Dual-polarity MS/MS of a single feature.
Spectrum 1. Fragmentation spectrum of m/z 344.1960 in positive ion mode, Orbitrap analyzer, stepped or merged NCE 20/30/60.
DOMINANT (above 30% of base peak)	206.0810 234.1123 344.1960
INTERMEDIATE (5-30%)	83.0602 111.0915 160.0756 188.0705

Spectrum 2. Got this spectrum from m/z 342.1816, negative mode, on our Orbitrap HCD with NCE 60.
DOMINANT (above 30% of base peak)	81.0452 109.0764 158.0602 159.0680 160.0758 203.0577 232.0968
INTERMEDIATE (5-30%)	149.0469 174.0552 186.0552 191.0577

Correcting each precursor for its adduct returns 343.1887 from 344.1960 as [M+H]+, 343.1889 from 342.1816 as [M-H]-.
FORMULA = C19H25N3O3
FRAGMENTS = from the [M+H]+ precursor, 234.1123 C13H16NO3+, 206.0810 C11H12NO3+, 188.0705 C11H10NO2+, 111.0915 C6H11N2+, 83.0602 C4H7N2+
SMILES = CCOC(=O)C1=C(C)NC2=C(C(=O)CCC2)C1c1cnn(CC)c1C
